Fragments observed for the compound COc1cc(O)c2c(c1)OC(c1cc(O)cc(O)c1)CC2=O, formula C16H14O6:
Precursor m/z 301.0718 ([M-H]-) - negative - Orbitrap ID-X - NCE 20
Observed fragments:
(165.019;100) "C8H5O4-"
(135.045;91) "C8H7O2-"
(301.071;61) "C16H13O6-"
(109.030;3) "C6H5O2-"
(161.024;3) "C9H5O3-"
